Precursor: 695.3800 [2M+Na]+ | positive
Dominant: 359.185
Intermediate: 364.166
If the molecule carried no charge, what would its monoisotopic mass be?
336.1950
Composition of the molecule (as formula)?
C20H24N4O
Which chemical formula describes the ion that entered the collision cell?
C40H48N8NaO2+
Determine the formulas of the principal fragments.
359.185 C20H24N4NaO+
MS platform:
Bruker timsTOF Pro 2
Energy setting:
40 eV
CCS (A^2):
255.7
